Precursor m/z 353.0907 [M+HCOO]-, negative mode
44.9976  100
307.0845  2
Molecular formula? C15H17ClN2O3
Q: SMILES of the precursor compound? COCCCNC(=O)Cc1cc(-c2ccc(Cl)cc2)on1
MS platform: Orbitrap ID-X
CE: NCE 15
